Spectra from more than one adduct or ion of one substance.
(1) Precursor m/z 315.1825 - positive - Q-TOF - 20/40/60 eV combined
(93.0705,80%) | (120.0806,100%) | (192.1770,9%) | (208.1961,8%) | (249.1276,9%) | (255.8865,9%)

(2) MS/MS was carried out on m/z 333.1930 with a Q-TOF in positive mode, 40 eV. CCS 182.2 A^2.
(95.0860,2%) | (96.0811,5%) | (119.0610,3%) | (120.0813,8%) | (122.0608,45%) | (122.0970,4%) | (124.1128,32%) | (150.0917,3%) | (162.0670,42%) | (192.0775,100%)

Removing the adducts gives 332.1858 from 315.1825 as [M+H-H2O]+, 332.1857 from 333.1930 as [M+H]+.
FORMULA: C17H24N4O3
FRAGMENTS: from the [M+H-H2O]+ precursor, 120.0806 C8H10N+; 93.0705 C7H9+
SMILES: O=C(NCc1ncc2c(n1)CCOC2)N1CCCC(O)(C2CC2)C1
